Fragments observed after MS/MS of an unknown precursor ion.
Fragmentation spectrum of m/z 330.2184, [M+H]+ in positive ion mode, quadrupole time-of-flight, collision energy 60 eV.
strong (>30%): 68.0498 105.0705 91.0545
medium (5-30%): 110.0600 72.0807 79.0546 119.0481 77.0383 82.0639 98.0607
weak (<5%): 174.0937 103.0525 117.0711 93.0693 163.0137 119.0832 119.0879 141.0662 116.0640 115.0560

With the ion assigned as [M+H]+, the free molecule has mass 330.2184 - 1.0073 = 329.2111.
Elemental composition C19H27N3O2 (+2.4 ppm, RDBE 8), picked from 20 formulas within 10 ppm.
My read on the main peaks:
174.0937 C11H12NO+, loss of C8H16N2O
110.0600 C6H8NO+, loss of C13H20N2O
98.0607 C5H8NO+, loss of C14H20N2O
91.0545 C7H7+, loss of C12H21N3O2
79.0546 C6H7+, loss of C13H21N3O2
77.0383 C6H5+, loss of C13H23N3O2; phenyl
72.0807 C4H10N+, loss of C15H18N2O2
68.0498 C4H6N+, loss of C15H22N2O2
Our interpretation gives 3-[(3,5-dimethyl-1,2-oxazol-4-yl)methyl]-3-methyl-1-[2-methyl-2-(2-methylphenyl)propyl]urea (C19H27N3O2): Cc1ccccc1C(C)(C)CNC(=O)N(C)Cc1c(C)noc1C
